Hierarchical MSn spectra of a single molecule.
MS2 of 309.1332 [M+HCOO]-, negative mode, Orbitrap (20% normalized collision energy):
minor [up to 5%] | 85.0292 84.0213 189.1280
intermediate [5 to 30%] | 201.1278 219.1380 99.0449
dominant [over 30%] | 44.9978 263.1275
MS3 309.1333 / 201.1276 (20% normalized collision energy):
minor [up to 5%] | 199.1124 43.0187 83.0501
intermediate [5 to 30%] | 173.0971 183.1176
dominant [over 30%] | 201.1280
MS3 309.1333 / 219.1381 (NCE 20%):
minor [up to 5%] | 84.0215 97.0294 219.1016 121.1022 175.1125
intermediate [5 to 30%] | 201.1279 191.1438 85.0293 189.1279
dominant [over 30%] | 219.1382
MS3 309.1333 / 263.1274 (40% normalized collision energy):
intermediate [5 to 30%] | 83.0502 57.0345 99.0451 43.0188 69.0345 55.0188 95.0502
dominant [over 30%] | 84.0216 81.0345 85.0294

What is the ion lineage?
C16H21O6-, minus C2H4O5 gives C14H17O-
C16H21O6-, minus C2H2O4 gives C14H19O2-
C16H21O6-, minus CH2O2 gives C15H19O4-
1. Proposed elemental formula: C15H20O4
2. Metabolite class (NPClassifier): Terpenoids / Sesquiterpenoids / Germacrane sesquiterpenoids
3. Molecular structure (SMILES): C=C1C(=O)OC2C=C(C)CCC=C(CO)CC(O)C12
4. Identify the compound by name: (6Z,10E)-4-hydroxy-6-(hydroxymethyl)-10-methyl-3-methylidene-3a,4,5,8,9,11a-hexahydrocyclodeca[b]furan-2-one
5. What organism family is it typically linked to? Asteraceae
